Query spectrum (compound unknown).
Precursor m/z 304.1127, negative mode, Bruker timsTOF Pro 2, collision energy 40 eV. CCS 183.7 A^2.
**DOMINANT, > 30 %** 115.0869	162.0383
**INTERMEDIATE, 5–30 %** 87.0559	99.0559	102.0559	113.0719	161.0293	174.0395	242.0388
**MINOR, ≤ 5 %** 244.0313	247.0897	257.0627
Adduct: [M-H]-
Formula: C15H19N3O2S
Smiles: CCN(CC(=O)NC)C(=O)c1c[nH]cc1-c1ccc(C)s1
Name: 2-{N-ethyl-1-[4-(5-methylthiophen-2-yl)-1H-pyrrol-3-yl]formamido}-N-methylacetamide
